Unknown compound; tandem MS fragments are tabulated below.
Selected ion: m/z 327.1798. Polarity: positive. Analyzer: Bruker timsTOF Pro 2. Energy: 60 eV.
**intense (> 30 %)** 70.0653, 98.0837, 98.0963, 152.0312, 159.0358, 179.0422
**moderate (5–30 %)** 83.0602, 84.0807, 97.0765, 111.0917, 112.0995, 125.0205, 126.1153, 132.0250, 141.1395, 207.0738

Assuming [M+H]+, subtracting the adduct gives 327.1798 - 1.0073 = 326.1725 Da for the neutral.
My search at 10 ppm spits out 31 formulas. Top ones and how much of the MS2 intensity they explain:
C11H19FN10O -0.6 ppm, 90%
C11H27FN6S2 +0.8 ppm, 88%
C11H27N4O5P +1.9 ppm, 88%
C16H21F3N4 +2.1 ppm, 90%
Tied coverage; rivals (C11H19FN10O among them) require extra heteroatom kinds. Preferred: C16H21F3N4, +2.1 ppm, RDBE 7.
Subformula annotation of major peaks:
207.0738 C11H9F2N2+, loss of C5H13FN2
179.0422 C9H5F2N2+, loss of C7H17FN2
152.0312 C8H4F2N+, loss of C8H18FN3
125.0205 C7H3F2+, loss of C9H19FN4
111.0917 C6H11N2+, loss of C10H11F3N2
98.0963 C6H12N+, loss of C10H10F3N3
98.0837 C5H10N2+, loss of C11H12F3N2
97.0765 C5H9N2+, loss of C11H13F3N2
70.0653 C4H8N+, loss of C12H14F3N3
Substructures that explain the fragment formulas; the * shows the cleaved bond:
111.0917 *CN1CCN(C)CC1
98.0837 *N1CCN(C)CC1
97.0765 *N1CCN(C)CC1
It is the C16H21F3N4 compound drawn as CC(CN1CCN(C)CC1)Nc1cc(C#N)ccc1C(F)(F)F.
